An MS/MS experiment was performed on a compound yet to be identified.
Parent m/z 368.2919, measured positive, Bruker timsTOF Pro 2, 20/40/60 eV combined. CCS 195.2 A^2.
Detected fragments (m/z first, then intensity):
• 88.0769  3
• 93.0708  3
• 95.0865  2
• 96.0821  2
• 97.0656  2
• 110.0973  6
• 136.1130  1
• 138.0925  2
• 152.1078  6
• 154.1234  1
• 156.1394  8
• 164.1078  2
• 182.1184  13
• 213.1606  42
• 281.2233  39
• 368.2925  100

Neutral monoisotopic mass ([M+H]+): 368.2919 - 1.0073 = 367.2846 Da
Neutral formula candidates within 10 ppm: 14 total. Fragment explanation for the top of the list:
C20H37N3O3 +3.1 ppm, 92%
C15H38ClN7O +5.4 ppm, 30%
C14H38N7O2P +5.9 ppm, 39%
C13H34FN9O2 +7.3 ppm, 36%
On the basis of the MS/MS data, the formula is C20H37N3O3 (+3.1 ppm; 4 rings and double bonds).
Diagnostic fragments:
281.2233 C16H29N2O2+, loss of morpholine (C4H9NO)
213.1606 C11H21N2O2+, loss of C9H17NO
182.1184 C10H16NO2+, loss of C10H22N2O
156.1394 C9H18NO+, loss of C11H20N2O2
152.1078 C9H14NO+, loss of C11H24N2O2
110.0973 C7H12N+, loss of C13H26N2O3
Verdict: CC(C)CC(CNC(=O)N1CCCC2(CCOCC2)C1)N1CCOCC1 (formula C20H37N3O3).
